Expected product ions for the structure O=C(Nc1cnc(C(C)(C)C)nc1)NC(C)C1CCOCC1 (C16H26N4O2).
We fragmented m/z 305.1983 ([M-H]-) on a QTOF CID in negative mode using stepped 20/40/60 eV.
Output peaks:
+++ [over 30%] | 150.104 [C8H12N3-]
++ [5 to 30%] | 134.073 [C7H8N3-], 135.080, 305.199 [C16H25N4O2-]
